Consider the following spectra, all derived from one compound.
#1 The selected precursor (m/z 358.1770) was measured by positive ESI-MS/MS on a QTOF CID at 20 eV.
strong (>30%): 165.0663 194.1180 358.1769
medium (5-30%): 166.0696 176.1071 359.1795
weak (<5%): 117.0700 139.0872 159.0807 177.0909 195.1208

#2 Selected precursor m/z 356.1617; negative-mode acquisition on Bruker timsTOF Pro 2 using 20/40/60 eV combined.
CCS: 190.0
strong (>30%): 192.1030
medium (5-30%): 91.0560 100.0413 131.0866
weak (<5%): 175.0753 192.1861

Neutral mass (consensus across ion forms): 357.1697 from 358.1770 as [M+H]+, 357.1690 from 356.1617 as [M-H]-
Formula: C19H23N3O4
Fragments: from the [M+H]+ precursor, 194.1180 C11H16NO2+; 177.0909 C11H13O2+; 176.1071 C11H14NO+; 165.0663 C8H9N2O2+; 159.0807 C11H11O+
Smiles: Cc1cc(=O)n(C)cc1NC(=O)NC(CCC(=O)O)Cc1ccccc1
